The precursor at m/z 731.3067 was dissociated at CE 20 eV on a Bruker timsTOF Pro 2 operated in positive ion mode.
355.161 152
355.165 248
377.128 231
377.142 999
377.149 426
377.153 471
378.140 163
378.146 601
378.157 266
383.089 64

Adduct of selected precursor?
[2M+Na]+
Which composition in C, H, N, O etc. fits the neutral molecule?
C20H22N2O4
